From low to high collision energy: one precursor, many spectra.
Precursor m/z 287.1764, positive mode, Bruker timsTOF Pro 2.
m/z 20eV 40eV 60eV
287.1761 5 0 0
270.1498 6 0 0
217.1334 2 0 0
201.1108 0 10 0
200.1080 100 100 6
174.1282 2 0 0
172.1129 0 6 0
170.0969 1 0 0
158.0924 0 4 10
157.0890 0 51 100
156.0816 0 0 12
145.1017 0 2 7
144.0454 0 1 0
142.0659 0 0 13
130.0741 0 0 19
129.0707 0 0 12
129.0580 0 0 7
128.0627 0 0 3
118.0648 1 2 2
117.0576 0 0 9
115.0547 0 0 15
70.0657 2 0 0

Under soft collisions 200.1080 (C13H14NO+) leads; under hard collisions 157.0890 (C11H11N+) leads.
{"adduct": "[M+H]+", "fragments": "200.1080 C13H14NO+, 157.0890 C11H11N+, 156.0816 C11H10N+", "formula": "C17H22N2O2", "smiles": "C=CC(CO)NC(=O)c1cc2cc(C(C)(C)C)ccc2[nH]1", "name": "5-tert-butyl-N-[(2R)-1-hydroxybut-3-en-2-yl]-1H-indole-2-carboxamide"}
